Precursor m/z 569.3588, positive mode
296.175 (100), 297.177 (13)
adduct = [2M+Na]+
formula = C16H23N3O
instrument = Bruker timsTOF Pro 2
collision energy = stepped 20/40/60 eV
ccs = 232.5
